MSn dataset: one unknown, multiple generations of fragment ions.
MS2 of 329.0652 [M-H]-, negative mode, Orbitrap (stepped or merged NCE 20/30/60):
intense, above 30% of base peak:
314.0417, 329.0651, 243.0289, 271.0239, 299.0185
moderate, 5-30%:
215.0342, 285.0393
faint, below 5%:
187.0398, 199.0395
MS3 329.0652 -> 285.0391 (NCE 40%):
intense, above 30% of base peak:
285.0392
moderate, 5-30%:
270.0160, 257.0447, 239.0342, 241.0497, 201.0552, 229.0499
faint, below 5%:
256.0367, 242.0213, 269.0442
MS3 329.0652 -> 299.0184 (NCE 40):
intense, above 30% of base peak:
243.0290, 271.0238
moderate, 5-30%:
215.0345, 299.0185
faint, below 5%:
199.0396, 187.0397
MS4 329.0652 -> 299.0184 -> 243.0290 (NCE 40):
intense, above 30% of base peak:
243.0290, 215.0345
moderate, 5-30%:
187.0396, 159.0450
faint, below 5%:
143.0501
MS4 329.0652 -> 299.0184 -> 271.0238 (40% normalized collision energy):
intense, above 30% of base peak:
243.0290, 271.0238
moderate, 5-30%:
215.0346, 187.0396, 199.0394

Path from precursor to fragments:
C17H13O7- -(C2H4O)-> C15H9O6-
C17H13O7- -(C2H6)-> C15H7O7- -(C2O2)-> C13H7O5-
C17H13O7- -(C2H6)-> C15H7O7- -(CO)-> C14H7O6-
Question: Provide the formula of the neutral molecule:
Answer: C17H14O7
Question: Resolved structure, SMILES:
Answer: Oc1cc2c(c(O)c1OC)C(=O)c1c(cc(C)c(O)c1OC)C2=O
Question: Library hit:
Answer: Aurantio-obtusin
Question: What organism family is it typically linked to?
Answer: Fabaceae
